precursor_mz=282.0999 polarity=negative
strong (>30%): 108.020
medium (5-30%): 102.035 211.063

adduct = [M-H]-
formula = C14H13N5O2
precursor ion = C14H12N5O2-
smiles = N#Cc1ccc(C(=O)Nc2ccn(CCC(N)=O)n2)cc1
name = N-[1-(2-carbamoylethyl)-1H-pyrazol-3-yl]-4-cyanobenzamide
instrument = Bruker timsTOF Pro 2
collision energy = 40 eV
ccs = 168.3
